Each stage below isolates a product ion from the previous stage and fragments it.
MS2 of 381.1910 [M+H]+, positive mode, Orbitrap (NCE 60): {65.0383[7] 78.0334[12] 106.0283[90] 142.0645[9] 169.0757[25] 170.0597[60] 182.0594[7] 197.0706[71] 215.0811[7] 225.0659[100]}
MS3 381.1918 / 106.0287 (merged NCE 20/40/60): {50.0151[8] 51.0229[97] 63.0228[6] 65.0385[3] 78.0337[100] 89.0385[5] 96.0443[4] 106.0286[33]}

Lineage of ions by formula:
C21H25N4O3+, minus C15H21N3O2 gives C6H4NO+
Formula: C21H24N4O3
Smiles: C1CN(C(=O)CC)CCN(C(=O)c2cccc(NC(=O)c3cccnc3)c2)C1
